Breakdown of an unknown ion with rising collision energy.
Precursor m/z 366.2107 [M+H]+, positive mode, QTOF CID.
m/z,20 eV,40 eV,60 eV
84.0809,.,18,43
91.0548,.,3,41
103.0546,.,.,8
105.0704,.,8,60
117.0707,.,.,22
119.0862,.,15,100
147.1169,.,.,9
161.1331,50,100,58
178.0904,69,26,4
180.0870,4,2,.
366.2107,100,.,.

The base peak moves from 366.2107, C20H32NO3S+, at the lowest energy to 119.0862, C9H11+, at the highest.
fragments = 178.0904 C7H16NO2S+; 161.1331 C12H17+; 119.0862 C9H11+; 117.0707 C9H9+; 105.0704 C8H9+; 91.0548 C7H7+; 84.0809 C5H10N+
formula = C20H31NO3S
smiles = CCS(=O)(=O)C1CCN(C(=O)C(C)c2cccc(CC(C)C)c2)CC1
